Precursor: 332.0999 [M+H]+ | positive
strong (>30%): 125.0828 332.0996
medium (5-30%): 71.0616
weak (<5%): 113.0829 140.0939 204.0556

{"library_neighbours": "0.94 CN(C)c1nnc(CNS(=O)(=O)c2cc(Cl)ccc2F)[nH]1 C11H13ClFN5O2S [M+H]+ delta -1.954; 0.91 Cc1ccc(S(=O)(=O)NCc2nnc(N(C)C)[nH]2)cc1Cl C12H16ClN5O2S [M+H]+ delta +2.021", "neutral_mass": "331.0915", "formula": "C12H15F2N5O2S", "smiles": "CN(C)c1nnc(CNS(=O)(=O)c2c(F)cc(C)cc2F)[nH]1", "name": "N-{[5-(dimethylamino)-4H-1,2,4-triazol-3-yl]methyl}-2,6-difluoro-4-methylbenzene-1-sulfonamide", "instrument": "Bruker timsTOF Pro 2", "collision_energy": "20/40/60 eV combined", "ccs": "172.4"}
